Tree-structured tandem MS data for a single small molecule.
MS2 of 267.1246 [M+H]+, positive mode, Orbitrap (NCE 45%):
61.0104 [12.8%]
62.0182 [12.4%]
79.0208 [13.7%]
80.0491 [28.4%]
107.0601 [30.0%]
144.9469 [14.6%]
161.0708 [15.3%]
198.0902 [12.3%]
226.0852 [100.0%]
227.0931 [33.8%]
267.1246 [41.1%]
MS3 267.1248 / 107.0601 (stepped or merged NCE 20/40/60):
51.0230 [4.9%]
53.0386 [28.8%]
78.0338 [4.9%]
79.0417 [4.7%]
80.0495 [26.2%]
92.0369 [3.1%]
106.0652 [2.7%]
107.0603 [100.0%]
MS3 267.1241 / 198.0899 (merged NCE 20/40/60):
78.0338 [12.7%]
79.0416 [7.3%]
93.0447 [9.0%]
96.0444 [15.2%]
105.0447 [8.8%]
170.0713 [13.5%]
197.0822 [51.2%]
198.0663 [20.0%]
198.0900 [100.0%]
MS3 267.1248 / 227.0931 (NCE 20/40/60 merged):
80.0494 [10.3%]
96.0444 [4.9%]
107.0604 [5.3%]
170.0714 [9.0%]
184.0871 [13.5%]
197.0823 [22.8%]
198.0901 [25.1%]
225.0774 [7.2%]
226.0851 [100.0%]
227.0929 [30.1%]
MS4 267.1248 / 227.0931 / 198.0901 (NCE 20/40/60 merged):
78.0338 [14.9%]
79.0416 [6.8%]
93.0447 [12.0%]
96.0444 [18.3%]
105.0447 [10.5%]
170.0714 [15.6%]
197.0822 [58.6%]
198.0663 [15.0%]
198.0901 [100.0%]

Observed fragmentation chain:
C15H15N4O+, minus C9H8N2O gives C6H7N2+
C15H15N4O+, minus C4H5O gives C11H10N4+
C15H15N4O+, minus C3H4 gives C12H11N4O+, minus CHO gives C11H10N4+
{"formula": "C15H14N4O", "smiles": "Cc1ccnc2c1NC(=O)c1cccnc1N2C1CC1", "name": "2-cyclopropyl-7-methyl-2,4,9,15-tetrazatricyclo[9.4.0.03,8]pentadeca-1(15),3(8),4,6,9,11,13-heptaen-10-ol", "reported_from": "Stachybotrys chartarum, Corynandra viscosa"}
